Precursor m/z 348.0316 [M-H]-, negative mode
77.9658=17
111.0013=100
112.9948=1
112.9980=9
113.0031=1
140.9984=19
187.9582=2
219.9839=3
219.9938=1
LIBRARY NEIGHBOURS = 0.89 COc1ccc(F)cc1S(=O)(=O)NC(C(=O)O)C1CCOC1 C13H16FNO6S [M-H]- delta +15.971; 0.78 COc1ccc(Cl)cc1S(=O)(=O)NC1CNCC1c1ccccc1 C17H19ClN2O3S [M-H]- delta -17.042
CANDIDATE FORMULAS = C13H16ClNO6S (+0.5 ppm), C15H13ClN3O3P (+1.6 ppm), C10H17ClFNO7S (-2.7 ppm); 119 CHNOPSFCl formulas within 10 ppm
FORMULA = C13H16ClNO6S
SMILES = COc1ccc(Cl)cc1S(=O)(=O)NC(C(=O)O)C1CCOC1
NAME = 2-(5-chloro-2-methoxybenzenesulfonamido)-2-(oxolan-3-yl)acetic acid
INSTRUMENT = Bruker timsTOF Pro 2
COLLISION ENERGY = 60 eV
CCS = 172.7
